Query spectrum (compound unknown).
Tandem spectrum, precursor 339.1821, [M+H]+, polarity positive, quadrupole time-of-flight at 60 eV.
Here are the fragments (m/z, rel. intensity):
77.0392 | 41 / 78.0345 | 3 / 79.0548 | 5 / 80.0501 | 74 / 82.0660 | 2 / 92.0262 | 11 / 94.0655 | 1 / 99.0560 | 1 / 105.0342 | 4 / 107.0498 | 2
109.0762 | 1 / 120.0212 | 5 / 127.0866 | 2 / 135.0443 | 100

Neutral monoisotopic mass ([M+H]+): 339.1821 - 1.0073 = 338.1748 Da
At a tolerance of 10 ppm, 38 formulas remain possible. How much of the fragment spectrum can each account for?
C12H22N10S -0.4 ppm, 100%
C19H22N4O2 +1.6 ppm, 100%
C14H23ClN8 +4.1 ppm, 100%
Fragment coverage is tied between C19H22N4O2 and C12H22N10S; the assignment is C19H22N4O2 (+1.6 ppm, RDBE 11).
Breaking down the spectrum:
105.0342 C7H5O+, loss of C12H18N4O
80.0501 C5H6N+, loss of C14H17N3O2
79.0548 C6H7+, loss of C13H16N4O2
77.0392 C6H5+, loss of C13H18N4O2; phenyl
Bond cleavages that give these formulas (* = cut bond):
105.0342 *c1ccccc1OC
80.0501 *Cc1cc[nH]c1
79.0548 *c1ccccc1*
77.0392 *c1ccccc1*
Answer: 4-[5-(2-methoxyphenyl)-1,2,4-oxadiazol-3-yl]-1-[(1H-pyrrol-3-yl)methyl]piperidine; C19H22N4O2; COc1ccccc1-c1nc(C2CCN(Cc3cc[nH]c3)CC2)no1
